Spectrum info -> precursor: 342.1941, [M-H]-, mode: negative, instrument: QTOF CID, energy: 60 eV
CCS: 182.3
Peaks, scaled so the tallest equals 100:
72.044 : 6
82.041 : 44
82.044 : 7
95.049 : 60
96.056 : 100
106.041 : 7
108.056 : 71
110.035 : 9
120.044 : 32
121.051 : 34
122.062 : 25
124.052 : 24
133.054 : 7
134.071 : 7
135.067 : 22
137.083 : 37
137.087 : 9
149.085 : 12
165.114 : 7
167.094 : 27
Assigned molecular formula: C18H25N5O2
Structure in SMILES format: Cc1n[nH]c(C2CN(C(C)C(=O)NCCc3ccccc3)CCO2)n1
